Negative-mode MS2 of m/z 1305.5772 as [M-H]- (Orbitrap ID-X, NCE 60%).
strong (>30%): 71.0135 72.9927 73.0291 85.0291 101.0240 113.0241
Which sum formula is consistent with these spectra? C61H94O30
Write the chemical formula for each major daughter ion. 113.0241 C5H5O3-; 101.0240 C4H5O3-; 85.0291 C4H5O2-; 73.0291 C3H5O2-; 72.9927 C2HO3-; 71.0135 C3H3O2-
Which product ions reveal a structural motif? 113.0241 = hexuronic-acid or hexose ring fragment
Q: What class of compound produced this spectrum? Terpene glycosides
Can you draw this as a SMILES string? OC1C(C)OC(OC2C(OC(=O)C34CCC(C)(C)CC3C3=CCC5C6(C)CC(O)C(OC7OC(C(=O)O)C(O)C(O)C7O)C(C)(C(=O)O)C6CCC5(C)C3(C)CC4)OC(C)C(OC(C)=O)C2OC2OCC(O)(CO)C2O)C(O)C1OC1OC(CO)C(O)C(O)C1O
What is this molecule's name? Herniariasaponin 7
